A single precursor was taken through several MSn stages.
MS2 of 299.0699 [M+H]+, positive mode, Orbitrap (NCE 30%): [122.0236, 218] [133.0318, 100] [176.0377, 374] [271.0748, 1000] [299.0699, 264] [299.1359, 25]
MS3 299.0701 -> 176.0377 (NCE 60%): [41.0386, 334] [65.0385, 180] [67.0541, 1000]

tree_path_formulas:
C12H15N2O5S+ -(C6H5NO2)-> C6H10NO3S+
formula	C12H14N2O5S
smiles	O=C(NC1CCCS(=O)(=O)C1)c1ccc(C(=O)O)nc1
